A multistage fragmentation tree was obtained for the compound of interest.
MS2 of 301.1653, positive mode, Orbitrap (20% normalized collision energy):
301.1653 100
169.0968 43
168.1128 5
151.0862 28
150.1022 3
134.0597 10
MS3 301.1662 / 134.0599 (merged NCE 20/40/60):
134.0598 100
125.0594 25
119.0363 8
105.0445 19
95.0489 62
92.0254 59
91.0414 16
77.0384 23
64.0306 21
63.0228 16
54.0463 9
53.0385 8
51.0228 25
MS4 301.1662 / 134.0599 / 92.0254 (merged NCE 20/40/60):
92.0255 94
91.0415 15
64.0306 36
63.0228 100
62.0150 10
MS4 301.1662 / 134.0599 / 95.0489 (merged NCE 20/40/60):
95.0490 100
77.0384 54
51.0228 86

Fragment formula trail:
C16H21N4O2+, minus C8H13N3O gives C8H8NO+, minus C2H4N gives C6H4O+
C16H21N4O2+, minus C8H13N3O gives C8H8NO+, minus C2HN gives C6H7O+
Question: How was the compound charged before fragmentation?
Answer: [M+H]+
Question: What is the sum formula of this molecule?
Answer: C16H20N4O2
Question: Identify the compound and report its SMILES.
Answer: c1cc(C=NNC(=O)c2cc(C(C)(C)C)[nH]n2)ccc1OC
